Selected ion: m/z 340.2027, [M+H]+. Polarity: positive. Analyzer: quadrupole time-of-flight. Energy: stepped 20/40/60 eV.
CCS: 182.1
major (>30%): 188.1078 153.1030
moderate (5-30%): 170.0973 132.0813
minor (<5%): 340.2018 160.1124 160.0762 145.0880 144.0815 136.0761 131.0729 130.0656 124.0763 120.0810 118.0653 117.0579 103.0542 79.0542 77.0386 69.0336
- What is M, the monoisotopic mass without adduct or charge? 339.1947
- Peak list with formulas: 188.1078 C12H14NO+; 170.0973 C12H12N+; 153.1030 C8H13N2O+
- Give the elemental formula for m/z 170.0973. C12H12N+
- Loss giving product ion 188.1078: C8H12N2O
- What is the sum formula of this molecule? C20H25N3O2
- rdbe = 10
- Structure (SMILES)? CC(NCc1noc2c1CCCC2)c1cccc(N2CCCC2=O)c1
